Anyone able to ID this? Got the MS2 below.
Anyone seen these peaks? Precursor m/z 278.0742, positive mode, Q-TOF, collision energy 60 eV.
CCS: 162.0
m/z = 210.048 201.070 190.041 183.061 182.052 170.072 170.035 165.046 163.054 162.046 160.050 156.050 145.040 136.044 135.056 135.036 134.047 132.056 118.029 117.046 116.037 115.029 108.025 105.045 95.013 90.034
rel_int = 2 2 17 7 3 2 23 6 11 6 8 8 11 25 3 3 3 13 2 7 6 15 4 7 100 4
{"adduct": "[M+H]+", "fragments": "190.041 C9H5FN3O+; 170.035 C9H4N3O+; 95.013 C5H3O2+", "formula": "C13H9F2N3O2", "groups": "amide, benzene ring, furan, imidazole", "smiles": "C(=O)(Nc1ccc2[nH]c(C(F)F)nc2c1)c1ccco1", "name": "N-[2-(difluoromethyl)-1H-1,3-benzodiazol-5-yl]furan-2-carboxamide"}
